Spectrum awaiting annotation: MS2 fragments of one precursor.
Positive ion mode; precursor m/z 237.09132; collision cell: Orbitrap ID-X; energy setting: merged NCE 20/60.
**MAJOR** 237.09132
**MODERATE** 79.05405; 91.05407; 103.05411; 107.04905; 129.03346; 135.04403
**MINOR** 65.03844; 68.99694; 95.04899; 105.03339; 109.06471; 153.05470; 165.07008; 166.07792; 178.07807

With [M+H]+ as the ion type, we get M = 237.09132 - 1.0073 = 236.0840.
Candidate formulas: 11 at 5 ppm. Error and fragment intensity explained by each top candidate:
C7H14FN4O2P +0.9 ppm, 95%
C16H12O2 +1.3 ppm, 97%
C6H10F2N6O2 +3.0 ppm, 97%
Rather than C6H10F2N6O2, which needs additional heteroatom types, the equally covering C16H12O2 is selected (+1.3 ppm, RDBE 11).
Which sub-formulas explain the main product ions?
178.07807 C14H10+, loss of C2H3O2
129.03346 C9H5O+, loss of C7H8O
103.05411 C8H7+, loss of C8H6O2
79.05405 C6H7+, loss of C10H6O2
Fragment-to-structure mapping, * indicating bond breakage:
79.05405 *c1ccccc1
Which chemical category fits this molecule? Flavonoids / Flavones
Name: 6-Methylflavone; Formula: C16H12O2; SMILES: Cc1ccc2oc(-c3ccccc3)cc(=O)c2c1
